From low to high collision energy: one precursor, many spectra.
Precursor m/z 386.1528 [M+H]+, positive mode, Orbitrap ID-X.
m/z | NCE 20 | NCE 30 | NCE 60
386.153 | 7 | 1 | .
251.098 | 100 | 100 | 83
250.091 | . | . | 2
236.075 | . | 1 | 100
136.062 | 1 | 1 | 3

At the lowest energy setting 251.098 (C16H12FN2+) is the base peak; at the highest, 236.075 (C15H9FN2+) is.
FRAGMENTS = 251.098 C16H12FN2+; 236.075 C15H9FN2+
FORMULA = C21H16FN7
SMILES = CC(Nc1ncnc2nc[nH]c12)c1cc2ccc(F)cc2nc1-c1ccccn1
